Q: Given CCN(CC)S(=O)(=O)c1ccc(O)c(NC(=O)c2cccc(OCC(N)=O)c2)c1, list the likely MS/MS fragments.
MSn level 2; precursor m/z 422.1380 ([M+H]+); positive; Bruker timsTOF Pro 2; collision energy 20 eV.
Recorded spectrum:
INTENSE (> 30 %)	422.138 178.050
MODERATE (5–30 %)	349.049 301.082 292.028 74.097
FAINT (≤ 5 %)	351.051 285.086 72.081
Ion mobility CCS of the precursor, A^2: 189.6
